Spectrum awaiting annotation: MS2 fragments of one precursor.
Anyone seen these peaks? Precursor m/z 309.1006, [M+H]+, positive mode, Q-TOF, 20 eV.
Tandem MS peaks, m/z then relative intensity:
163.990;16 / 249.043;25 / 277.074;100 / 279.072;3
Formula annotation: C15H17ClN2O3. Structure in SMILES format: COCCC1COCCN1C(=O)c1cc(C#N)ccc1Cl.
